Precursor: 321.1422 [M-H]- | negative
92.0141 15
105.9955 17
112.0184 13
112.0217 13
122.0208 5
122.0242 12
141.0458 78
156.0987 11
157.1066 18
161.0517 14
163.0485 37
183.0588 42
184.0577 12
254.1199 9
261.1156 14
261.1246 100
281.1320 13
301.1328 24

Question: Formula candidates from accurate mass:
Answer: C22H23Cl (+2.0 ppm), C14H21F3N2O3 (-3.0 ppm), C16H28Cl2O2 (+8.8 ppm); 39 CHNOPSFCl formulas within 10 ppm
Question: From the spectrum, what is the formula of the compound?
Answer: C14H21F3N2O3
Question: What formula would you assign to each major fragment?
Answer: 261.1246 C14H17N2O3-; 163.0485 C6H6F3N2-; 92.0141 C5H2NO-
Question: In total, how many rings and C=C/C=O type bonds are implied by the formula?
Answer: 4
Question: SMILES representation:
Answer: NC(=O)C1CN(C(=O)CC2(O)CCCCC2)CC1C(F)(F)F
Question: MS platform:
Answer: Bruker timsTOF Pro 2
Question: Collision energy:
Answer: stepped 20/40/60 eV
Question: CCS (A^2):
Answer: 165.6
